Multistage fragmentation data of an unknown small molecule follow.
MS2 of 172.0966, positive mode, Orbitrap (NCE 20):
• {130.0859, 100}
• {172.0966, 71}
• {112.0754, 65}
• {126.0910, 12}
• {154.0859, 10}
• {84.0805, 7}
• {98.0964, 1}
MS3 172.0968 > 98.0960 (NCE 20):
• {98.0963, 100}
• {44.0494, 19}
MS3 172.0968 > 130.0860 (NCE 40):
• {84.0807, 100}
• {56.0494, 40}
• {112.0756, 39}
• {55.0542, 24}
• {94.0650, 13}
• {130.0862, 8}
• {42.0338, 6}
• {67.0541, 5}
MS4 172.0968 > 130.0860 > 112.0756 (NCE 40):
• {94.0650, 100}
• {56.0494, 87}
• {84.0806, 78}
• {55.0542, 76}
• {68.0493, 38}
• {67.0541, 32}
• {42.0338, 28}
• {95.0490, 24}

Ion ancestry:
C8H14NO3+ -(C2H2O3)-> C6H12N+
C8H14NO3+ -(C2H2O)-> C6H12NO2+ -(H2O)-> C6H10NO+
- Identify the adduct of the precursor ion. [M+H]+
- What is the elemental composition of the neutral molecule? C8H13NO3
- Structure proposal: CC(=O)N1CCC(C(=O)O)CC1
